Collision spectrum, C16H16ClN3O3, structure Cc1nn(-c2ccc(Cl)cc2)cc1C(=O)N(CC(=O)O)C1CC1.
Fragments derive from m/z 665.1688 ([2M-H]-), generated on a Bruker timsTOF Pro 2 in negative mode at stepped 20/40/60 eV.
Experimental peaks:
Ion m/z,relative abundance
332.081,1000
247.064,272
288.091,237
314.070,75
190.043,31
